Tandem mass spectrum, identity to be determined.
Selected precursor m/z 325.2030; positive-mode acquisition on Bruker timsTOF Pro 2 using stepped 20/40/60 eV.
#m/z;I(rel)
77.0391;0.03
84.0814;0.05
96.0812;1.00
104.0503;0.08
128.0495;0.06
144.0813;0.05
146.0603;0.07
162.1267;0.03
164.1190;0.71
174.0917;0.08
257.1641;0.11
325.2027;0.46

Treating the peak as [M+H]+ leaves a neutral of 325.2030 - 1.0073 = 324.1957 Da.
formula_candidates=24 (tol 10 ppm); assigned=C19H24N4O; error=+2.2 ppm; rdbe=10
With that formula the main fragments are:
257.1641 C16H21N2O+, loss of C3H4N2
174.0917 C11H12NO+, loss of C8H13N3
164.1190 C9H14N3+, loss of C10H11NO
146.0603 C9H8NO+, loss of C10H17N3
128.0495 C9H6N+, loss of C10H19N3O
104.0503 C7H6N+, loss of C12H19N3O
96.0812 C6H10N+, loss of C13H15N3O
Match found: C19H24N4O / O=C(CCN1CCCC1Cn1cccn1)N1CCc2ccccc21
Stereochemistry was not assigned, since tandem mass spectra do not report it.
